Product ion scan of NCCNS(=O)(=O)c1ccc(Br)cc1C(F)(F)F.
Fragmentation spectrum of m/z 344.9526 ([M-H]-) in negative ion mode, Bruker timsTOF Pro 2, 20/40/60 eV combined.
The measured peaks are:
No.,m/z,rel_int,assignment
1,344.952,100,C9H9BrF3N2O2S-
2,78.919,50,Br-
3,280.990,45,
4,222.938,12,C7H3BrF3-
5,211.951,12,
6,274.950,10,C8H8BrN2O2S-
7,218.913,8,C6H4BrO2S-
8,121.007,2,C2H5N2O2S-
